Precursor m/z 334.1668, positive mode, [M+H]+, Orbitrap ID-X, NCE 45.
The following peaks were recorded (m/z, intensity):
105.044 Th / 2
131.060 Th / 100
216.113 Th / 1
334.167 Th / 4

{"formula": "C19H19N5O", "fragments": "131.060 C8H7N2+", "groups": "tertiary amine; benzene ring; pyridine; piperazine; imidazole", "smiles": "c1ccc2oc(N3CCN(Cc4cn5ccccc5n4)CC3)nc2c1"}
